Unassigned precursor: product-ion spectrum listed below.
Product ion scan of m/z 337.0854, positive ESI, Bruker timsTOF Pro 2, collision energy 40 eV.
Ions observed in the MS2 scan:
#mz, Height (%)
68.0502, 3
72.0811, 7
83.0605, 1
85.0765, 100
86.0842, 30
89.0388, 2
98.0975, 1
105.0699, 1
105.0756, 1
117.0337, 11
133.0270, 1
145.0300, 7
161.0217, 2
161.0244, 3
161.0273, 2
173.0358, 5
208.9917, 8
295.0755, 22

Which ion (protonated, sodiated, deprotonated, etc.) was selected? [M+H]+
Top-ranked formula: C15H16N2O5S
Canonical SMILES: CC(=O)N1CCN(S(=O)(=O)c2ccc3oc(=O)ccc3c2)CC1
